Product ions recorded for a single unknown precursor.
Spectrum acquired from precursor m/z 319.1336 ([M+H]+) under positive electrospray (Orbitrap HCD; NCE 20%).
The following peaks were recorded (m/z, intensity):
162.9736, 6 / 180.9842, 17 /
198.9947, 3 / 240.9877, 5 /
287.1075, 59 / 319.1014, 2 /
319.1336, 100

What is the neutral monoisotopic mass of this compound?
318.1263
The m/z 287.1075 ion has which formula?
C13H15N6S+
So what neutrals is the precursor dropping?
CH4O (methanol) to 287.1075
What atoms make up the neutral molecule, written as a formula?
C14H18N6OS
Calc. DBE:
9
Substructure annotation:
methoxy, aniline nitrogen, pyrrolidine
Compound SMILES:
COCc1nsc(N2CC3CN(c4cnccn4)CC3C2)n1
